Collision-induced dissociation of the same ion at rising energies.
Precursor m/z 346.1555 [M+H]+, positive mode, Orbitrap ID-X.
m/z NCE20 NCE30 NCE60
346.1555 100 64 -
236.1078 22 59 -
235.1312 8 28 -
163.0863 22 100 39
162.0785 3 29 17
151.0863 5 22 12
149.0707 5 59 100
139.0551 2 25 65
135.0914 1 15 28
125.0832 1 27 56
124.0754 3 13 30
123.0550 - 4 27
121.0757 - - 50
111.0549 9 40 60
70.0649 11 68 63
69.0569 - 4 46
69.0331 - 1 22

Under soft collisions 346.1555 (C18H21FN3O3+) leads; under hard collisions 149.0707 (C8H9N2O+) leads.
Which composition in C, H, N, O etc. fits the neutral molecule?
C18H20FN3O3
Deduced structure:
c1(=O)ccc(C)nn1CC1CN(C(=O)C(C)Oc2ccccc2F)C1
